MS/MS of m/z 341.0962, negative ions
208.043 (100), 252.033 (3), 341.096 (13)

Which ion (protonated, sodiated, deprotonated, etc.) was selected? [M-H]-
Calc. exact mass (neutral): 342.1038
Assigned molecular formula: C18H18N2O3S
Peak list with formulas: 208.043 C10H10NO2S-
Deduced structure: Cc1ccc(NC(=O)CS(=O)(=O)c2cn(C)c3ccccc23)cc1
MS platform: Orbitrap ID-X
Which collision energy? NCE 15%
